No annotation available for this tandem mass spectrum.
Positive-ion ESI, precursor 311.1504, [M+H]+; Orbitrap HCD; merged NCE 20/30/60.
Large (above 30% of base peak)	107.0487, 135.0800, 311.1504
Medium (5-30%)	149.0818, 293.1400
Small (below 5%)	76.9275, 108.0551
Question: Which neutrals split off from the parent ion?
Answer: H2O (water) to 293.1400
Question: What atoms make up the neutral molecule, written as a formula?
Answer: C17H18N4O2
Question: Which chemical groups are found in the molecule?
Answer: amide, benzene ring, pyridine
Question: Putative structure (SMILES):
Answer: CCOc1ccc(CC(=O)Nc2cccn3nc(C)nc23)cc1
Question: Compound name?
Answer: 2-(4-ETHOXYPHENYL)-N-{2-METHYL-[1,2,4]TRIAZOLO[1,5-A]PYRIDIN-8-YL}ACETAMIDE
